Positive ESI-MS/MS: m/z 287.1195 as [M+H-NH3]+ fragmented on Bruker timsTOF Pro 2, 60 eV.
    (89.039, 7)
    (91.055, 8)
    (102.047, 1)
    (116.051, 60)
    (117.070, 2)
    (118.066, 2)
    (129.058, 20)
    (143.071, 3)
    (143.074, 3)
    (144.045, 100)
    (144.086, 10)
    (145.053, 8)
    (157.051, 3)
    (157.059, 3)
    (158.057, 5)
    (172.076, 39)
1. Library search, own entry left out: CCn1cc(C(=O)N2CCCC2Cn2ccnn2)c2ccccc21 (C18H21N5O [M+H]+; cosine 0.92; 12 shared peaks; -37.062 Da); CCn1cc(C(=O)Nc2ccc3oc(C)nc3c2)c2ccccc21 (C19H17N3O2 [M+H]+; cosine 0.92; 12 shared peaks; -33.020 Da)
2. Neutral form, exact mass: 303.1383
3. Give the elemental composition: C16H18FN3O2
4. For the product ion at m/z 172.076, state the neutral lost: C5H6FNO
5. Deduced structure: CCn1cc(C(=O)N2CC(F)CC2C(N)=O)c2ccccc21
6. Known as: (2S,4R)-1-(1-ethyl-1H-indole-3-carbonyl)-4-fluoropyrrolidine-2-carboxamide
